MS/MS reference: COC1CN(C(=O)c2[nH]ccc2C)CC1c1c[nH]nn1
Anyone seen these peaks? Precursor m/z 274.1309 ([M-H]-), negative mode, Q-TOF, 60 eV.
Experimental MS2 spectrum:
167.094 479
165.078 28
135.068 697
133.053 83
109.030 69
108.057 976
107.050 999
93.046 168
91.030 93
78.035 77
66.036 34
CCS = 164.3
